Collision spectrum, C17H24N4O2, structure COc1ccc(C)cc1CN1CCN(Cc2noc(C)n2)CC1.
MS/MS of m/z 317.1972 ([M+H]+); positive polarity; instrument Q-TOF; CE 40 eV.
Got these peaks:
(77.039) 8
(79.055) 11
(103.055) 7
(105.070) 100
(107.086) 8
(135.081) 53
Ion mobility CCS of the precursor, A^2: 179.1
